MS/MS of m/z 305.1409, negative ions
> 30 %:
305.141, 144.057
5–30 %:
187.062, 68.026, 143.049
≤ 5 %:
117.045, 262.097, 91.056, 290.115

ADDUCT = [M-H]-
FORMULA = C18H18N4O
FRAGMENTS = 187.062 C9H7N4O-, 144.057 C8H6N3-, 68.026 C2H2N3-
SMILES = Cc1ccccc1C(C)NC(=O)c1ccc(-n2cncn2)cc1
NAME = N-[1-(2-methylphenyl)ethyl]-4-(1H-1,2,4-triazol-1-yl)benzamide
INSTRUMENT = Bruker timsTOF Pro 2
COLLISION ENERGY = stepped 20/40/60 eV
CCS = 181.3
